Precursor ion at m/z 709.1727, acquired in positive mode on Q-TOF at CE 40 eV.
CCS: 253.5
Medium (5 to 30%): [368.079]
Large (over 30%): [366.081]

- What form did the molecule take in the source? [2M+Na]+
- Neutral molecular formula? C15H21NO4S2
- Main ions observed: 366.081 C15H21NNaO4S2+
